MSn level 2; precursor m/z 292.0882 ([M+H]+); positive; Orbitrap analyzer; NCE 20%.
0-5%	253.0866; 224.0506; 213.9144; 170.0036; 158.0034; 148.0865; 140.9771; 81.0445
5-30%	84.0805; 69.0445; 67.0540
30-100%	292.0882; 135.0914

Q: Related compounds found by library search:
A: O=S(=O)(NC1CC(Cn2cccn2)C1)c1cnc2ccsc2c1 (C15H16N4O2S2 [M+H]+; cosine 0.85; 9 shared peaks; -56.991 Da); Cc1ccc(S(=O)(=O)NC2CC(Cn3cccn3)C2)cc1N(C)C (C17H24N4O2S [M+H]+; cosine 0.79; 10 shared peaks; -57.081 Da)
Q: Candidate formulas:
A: C11H18ClN3O2S (+0.3 ppm), C10H20Cl2FNO3 (+1.7 ppm), C14H11F2N3O2 (-3.5 ppm), C8H19ClFN3O3S (-3.6 ppm), C9H17N5O2S2 (-5.0 ppm); 22 CHNOPSFCl formulas within 5 ppm
Q: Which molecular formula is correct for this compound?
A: C11H18ClN3O2S
Q: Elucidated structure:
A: O=S(=O)(CCCCl)NC1CC(Cn2cccn2)C1
